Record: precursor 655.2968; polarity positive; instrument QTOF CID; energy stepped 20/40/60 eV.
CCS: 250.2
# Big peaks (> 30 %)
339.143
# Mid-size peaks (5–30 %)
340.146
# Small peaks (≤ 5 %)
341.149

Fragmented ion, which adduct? [2M+Na]+
Anyone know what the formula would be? C16H20N4O3
